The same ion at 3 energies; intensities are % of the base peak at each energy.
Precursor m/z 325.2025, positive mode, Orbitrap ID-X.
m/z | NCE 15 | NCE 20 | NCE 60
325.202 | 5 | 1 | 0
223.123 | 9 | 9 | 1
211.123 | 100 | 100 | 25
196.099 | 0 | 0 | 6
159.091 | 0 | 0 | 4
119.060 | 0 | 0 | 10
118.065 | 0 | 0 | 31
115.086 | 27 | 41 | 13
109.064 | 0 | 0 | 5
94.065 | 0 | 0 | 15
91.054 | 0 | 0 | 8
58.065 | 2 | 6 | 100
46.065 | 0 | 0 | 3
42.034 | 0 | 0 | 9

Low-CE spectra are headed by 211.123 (C14H15N2+); high-CE spectra are headed by 58.065 (C3H8N+).
Which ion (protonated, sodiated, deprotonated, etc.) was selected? [M+H]+
Annotate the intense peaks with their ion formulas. 211.123 C14H15N2+; 118.065 C8H8N+; 115.086 C5H11N2O+; 94.065 C6H8N+; 58.065 C3H8N+
Empirical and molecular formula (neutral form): C19H24N4O
Write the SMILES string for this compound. CCNC(=O)CN1CC=C(c2cnn(-c3ccc(C)cc3)c2)CC1
